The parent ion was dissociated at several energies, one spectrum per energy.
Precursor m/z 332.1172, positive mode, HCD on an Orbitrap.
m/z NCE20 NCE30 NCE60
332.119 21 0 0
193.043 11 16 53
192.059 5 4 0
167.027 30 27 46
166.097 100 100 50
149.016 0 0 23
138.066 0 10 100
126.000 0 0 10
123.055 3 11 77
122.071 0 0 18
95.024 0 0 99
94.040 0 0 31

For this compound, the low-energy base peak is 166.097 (C8H12N3O+) and the high-energy base peak is 138.066 (C6H8N3O+).
1. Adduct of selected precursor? [M+H]+
2. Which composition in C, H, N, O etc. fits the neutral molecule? C15H17N5O2S
3. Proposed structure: CCn1nccc1C(=O)NCCn1c(C)nc2sccc2c1=O
